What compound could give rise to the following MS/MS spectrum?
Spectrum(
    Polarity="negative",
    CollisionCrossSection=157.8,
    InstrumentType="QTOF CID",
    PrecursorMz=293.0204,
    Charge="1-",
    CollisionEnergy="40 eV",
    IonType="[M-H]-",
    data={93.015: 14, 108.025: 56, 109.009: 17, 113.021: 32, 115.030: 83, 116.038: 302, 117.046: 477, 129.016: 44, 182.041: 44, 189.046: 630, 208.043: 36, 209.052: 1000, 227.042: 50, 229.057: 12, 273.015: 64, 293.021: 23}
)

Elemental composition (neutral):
C13H8F2N2O2S
Predicted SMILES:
N#Cc1cccc(NS(=O)(=O)c2ccc(F)cc2F)c1
